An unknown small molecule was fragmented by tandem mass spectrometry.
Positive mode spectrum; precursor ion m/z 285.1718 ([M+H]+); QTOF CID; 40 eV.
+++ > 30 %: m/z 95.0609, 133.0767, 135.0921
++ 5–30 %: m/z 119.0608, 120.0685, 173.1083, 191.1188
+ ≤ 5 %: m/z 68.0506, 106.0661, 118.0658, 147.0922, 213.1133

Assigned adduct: [M+H]+. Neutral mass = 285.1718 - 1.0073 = 284.1645 Da.
Taking C16H20N4O from the 16 candidates at 10 ppm (+2.9 ppm error, RDBE 9).
Explained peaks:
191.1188 C11H15N2O+, loss of C5H6N2
173.1083 C11H13N2+, loss of C5H8N2O
135.0921 C8H11N2+, loss of C8H10N2O
133.0767 C8H9N2+, loss of C8H12N2O
120.0685 C7H8N2+, loss of C9H13N2O
119.0608 C7H7N2+, loss of C9H14N2O
95.0609 C5H7N2+, loss of C11H14N2O
Rough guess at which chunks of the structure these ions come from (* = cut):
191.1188 *N1CC(C)C(=O)N(C)c2ccccc21
95.0609 *Cc1n[nH]cc1C
Record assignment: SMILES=N1(C)C(=O)C(C)CN(Cc2n[nH]cc2C)c2ccccc21; formula=C16H20N4O
